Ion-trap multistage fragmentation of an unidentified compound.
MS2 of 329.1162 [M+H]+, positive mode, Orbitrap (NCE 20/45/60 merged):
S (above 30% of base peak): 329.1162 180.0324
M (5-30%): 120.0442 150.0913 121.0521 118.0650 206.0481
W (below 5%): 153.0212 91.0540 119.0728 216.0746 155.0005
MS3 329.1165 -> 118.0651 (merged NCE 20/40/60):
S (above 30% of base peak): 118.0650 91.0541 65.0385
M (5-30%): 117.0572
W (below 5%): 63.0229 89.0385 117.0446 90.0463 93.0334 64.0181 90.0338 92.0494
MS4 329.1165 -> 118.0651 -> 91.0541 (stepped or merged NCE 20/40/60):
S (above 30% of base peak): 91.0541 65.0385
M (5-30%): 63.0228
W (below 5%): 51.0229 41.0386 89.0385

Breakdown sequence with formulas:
C17H18ClN4O+ -(C9H10ClN3O)-> C8H8N+ -(CHN)-> C7H7+
1. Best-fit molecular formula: C17H17ClN4O
2. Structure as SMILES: COc1ccccc1N1CCN(c2ncc(C#N)cc2Cl)CC1
